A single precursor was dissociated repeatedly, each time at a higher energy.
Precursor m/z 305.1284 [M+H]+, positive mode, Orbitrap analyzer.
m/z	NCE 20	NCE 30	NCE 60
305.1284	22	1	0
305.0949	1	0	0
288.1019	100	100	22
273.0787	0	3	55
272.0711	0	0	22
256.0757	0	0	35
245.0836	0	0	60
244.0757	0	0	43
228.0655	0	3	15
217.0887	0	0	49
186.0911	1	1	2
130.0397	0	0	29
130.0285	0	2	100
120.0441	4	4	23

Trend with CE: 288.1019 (C19H14NO2+) dominant early, 130.0285 (C8H4NO+) dominant late.
FORMULA: C19H16N2O2
NAME: 2-{[(4-methoxy-1-naphthyl)methylene]amino}benzamide
SMILES: COc1ccc(C=Nc2ccccc2C(N)=O)c2ccccc12
